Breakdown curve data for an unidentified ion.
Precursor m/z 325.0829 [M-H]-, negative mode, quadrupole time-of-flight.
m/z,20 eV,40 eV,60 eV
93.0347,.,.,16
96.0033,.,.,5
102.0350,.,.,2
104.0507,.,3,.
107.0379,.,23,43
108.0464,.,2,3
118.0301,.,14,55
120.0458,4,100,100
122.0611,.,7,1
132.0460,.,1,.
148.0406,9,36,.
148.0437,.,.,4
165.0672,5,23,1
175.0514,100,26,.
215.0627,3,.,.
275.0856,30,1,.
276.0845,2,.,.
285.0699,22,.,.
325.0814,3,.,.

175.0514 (C9H7N2O2-) is most intense at low collision energy but is overtaken by 120.0458 (C7H6NO-) at high collision energy.
Top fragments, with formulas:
285.0699 C15H13N2O2S-, 275.0856 C14H15N2O2S-, 175.0514 C9H7N2O2-, 165.0672 C8H9N2O2-, 148.0406 C8H6NO2-, 120.0458 C7H6NO-, 118.0301 C7H4NO-, 107.0379 C6H5NO-
Elemental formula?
C15H16F2N2O2S
Can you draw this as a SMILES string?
O=C(CNc1ccccc1OC(F)F)NCCc1cccs1
